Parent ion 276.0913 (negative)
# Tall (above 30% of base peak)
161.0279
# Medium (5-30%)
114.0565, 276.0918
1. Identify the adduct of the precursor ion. [M-H]-
2. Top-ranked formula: C11H19NO5S
3. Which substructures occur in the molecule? carboxylic acid; amide; sulfone; pyrrolidine
4. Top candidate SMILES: CC(C)(C)S(=O)(=O)CC(=O)N1CCC(C(=O)O)C1
5. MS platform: Bruker timsTOF Pro 2
6. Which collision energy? 20 eV
7. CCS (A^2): 164.1
